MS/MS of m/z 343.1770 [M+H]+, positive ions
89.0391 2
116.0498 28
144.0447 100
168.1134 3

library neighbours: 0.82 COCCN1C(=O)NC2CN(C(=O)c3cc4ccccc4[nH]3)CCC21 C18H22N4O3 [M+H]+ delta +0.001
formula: C18H22N4O3
fragments: 144.0447 C9H6NO+; 116.0498 C8H6N+
smiles: COCCN1C(=O)NC2CN(C(=O)c3cccc4cc[nH]c34)CCC21
instrument: Bruker timsTOF Pro 2
collision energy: 40 eV
ccs: 170.9
